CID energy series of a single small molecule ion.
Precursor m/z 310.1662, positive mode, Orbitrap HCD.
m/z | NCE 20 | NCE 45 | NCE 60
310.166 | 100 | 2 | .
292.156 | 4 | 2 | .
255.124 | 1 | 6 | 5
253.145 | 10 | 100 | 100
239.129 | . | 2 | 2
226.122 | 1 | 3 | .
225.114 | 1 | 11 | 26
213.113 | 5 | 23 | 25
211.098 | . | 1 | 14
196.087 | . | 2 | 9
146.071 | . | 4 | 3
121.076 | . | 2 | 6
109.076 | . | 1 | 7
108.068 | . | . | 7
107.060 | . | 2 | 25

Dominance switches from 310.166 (C17H20N5O+) to 253.145 (C15H17N4+) across the collision energy range.
Q: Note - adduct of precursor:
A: [M+H]+
Q: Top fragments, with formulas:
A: 253.145 C15H17N4+, 225.114 C13H13N4+, 213.113 C12H13N4+, 211.098 C12H11N4+
Q: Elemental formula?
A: C17H19N5O
Q: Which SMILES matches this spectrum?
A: CC1=NOC(CNc2nc(-c3cccnc3)nc3c2CCC3)C1
